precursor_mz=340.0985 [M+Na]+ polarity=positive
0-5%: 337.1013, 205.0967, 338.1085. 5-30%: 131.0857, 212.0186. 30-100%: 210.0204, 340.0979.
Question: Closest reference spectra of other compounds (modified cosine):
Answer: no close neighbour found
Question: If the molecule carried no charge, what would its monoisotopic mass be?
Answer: 317.1086
Question: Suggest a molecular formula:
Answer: C17H19NO3S
Question: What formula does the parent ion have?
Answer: C17H19NNaO3S+
Question: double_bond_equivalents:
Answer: 9
Question: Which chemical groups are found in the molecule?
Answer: methoxy, sulfonamide, benzene ring
Question: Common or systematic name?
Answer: 4-methoxy-N-(5-methyl-2,3-dihydro-1H-inden-1-yl)benzene-1-sulfonamide
Question: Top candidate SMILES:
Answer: COc1ccc(S(=O)(=O)NC2CCc3cc(C)ccc32)cc1
Question: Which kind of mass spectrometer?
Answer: Bruker timsTOF Pro 2
Question: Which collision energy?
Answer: 20 eV
Question: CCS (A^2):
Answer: 177.2
